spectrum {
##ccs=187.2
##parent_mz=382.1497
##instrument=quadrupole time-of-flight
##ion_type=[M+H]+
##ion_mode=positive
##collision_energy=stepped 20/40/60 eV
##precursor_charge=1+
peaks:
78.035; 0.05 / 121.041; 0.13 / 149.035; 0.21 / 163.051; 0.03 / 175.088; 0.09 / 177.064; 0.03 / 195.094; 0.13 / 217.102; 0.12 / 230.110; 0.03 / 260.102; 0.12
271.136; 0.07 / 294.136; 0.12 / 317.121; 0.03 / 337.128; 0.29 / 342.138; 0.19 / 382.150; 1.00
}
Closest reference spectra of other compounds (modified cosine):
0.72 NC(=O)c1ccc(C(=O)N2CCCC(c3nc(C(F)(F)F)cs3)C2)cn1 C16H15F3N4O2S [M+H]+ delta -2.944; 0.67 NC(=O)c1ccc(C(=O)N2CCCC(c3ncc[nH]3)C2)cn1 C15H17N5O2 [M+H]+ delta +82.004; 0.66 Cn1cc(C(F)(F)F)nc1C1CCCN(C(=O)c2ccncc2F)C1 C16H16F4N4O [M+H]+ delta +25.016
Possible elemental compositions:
C9H20ClF4N9O (+2.3 ppm), C17H18F3N5O2 (+3.1 ppm), C9H23ClF3N9S (-3.5 ppm), C16H29Cl2N3OS (+4.2 ppm), C10H26Cl2FN7O3 (-8.9 ppm); 100 CHNOPSFCl formulas within 10 ppm
What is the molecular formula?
C17H18F3N5O2
Which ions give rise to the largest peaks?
342.138 C17H17FN5O2+; 337.128 C16H16F3N4O+; 260.102 C11H13F3N3O+; 163.051 C8H7N2O2+; 149.035 C7H5N2O2+
Annotated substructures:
amide, pyridine, piperidine, imidazole, trifluoromethyl
Can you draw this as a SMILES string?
C(=O)(c1ccc(C(N)=O)nc1)N1CCCC(c2nc(C(F)(F)F)cn2C)C1
